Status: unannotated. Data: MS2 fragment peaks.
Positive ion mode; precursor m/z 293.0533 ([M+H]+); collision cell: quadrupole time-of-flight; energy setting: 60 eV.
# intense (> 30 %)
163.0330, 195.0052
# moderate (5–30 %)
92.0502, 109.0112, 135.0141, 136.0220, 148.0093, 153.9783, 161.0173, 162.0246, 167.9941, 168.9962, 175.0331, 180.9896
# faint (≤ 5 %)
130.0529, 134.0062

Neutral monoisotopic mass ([M+H]+): 293.0533 - 1.0073 = 292.0460 Da
How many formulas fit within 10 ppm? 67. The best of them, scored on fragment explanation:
C9H13FN4O2S2 -1.3 ppm, 87%
C6H11F3N4O4S +2.4 ppm, 87%
C12H12N4OS2 +2.6 ppm, 96%
C10H17N2O2PS2 -3.0 ppm, 89%
C12H12N4OS2 (+2.6 ppm, RDBE 9) gives the best fit to the product ions.
Top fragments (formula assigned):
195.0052 C8H7N2S2+, loss of C4H6N2O
180.9896 C7H5N2S2+, loss of C5H8N2O
163.0330 C8H7N2S+, loss of C4H6N2OS
162.0246 C8H6N2S+, loss of C4H7N2OS
161.0173 C8H5N2S+, loss of C4H8N2OS
Each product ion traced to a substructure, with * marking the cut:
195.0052 *Sc1ncnc2sc(C)c(C)c12
163.0330 *c1ncnc2sc(C)c(C)c12
162.0246 *c1ncnc2sc(C)c(C)c12
161.0173 *c1ncnc2sc(C)c(C)c12
All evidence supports C12H12N4OS2 with the connectivity c1(C)sc2ncnc(SCc3nnc(C)o3)c2c1C.
